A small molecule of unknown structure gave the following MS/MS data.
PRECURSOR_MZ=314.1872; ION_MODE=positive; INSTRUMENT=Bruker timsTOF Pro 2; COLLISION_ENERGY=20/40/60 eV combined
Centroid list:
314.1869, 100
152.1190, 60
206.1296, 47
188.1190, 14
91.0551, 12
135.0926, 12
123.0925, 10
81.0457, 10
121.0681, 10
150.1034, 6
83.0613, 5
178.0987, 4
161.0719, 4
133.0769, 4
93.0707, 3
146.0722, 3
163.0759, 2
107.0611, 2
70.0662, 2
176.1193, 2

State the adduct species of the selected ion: [M+H]+
MONOISOTOPIC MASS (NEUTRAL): 313.1790
What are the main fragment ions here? 206.1296 C11H16N3O+; 188.1190 C11H14N3+; 152.1190 C8H14N3+; 150.1034 C8H12N3+; 135.0926 C8H11N2+; 123.0925 C7H11N2+; 91.0551 C7H7+; 81.0457 C4H5N2+
Fragment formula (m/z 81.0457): C4H5N2+
Chemical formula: C18H23N3O2
Anyone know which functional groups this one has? amide, benzene ring, piperidine, pyrazole
Can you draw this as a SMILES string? C(CC(=O)N1CCCC(c2ccn[nH]2)C1)Oc1ccc(C)cc1
Identify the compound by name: 3-(4-methylphenoxy)-1-[3-(1H-pyrazol-5-yl)piperidin-1-yl]propan-1-one
